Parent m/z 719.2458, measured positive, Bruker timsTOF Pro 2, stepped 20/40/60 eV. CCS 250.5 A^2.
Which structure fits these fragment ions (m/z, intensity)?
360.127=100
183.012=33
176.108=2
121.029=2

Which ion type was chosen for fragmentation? [2M+H]+. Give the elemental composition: C19H21NO4S. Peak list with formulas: 360.127 C19H22NO4S+; 183.012 C8H7O3S+. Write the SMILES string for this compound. COc1ccc2c(c1)CCN(C(=O)c1ccc(S(C)(=O)=O)cc1)CC2.
